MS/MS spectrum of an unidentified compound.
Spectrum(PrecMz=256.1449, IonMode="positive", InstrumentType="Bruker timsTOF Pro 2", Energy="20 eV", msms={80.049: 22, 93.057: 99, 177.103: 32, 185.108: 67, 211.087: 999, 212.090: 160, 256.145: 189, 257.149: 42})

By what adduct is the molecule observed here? [M+H]+
Which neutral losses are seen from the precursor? C2H7N (dimethylamine or ethylamine) to 211.087
State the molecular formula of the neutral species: C15H17N3O
Unsaturation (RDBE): 9
Structure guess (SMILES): CCNC(=O)c1ccc(NCc2ccncc2)cc1
